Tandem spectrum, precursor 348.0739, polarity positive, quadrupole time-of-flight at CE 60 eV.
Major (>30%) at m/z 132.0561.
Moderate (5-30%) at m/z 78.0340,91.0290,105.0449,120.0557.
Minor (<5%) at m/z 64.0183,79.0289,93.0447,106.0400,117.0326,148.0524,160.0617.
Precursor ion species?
[M+H]+
Suggest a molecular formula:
C12H12F3N5O2S
functional_groups:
nitrile; sulfonamide; pyridine; pyrazole; trifluoromethyl
Record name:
N-(2-cyanoethyl)-1-methyl-N-(2,2,2-trifluoroethyl)-1H-pyrazolo[3,4-b]pyridine-5-sulfonamide
Molecular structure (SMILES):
Cn1ncc2cc(S(=O)(=O)N(CCC#N)CC(F)(F)F)cnc21
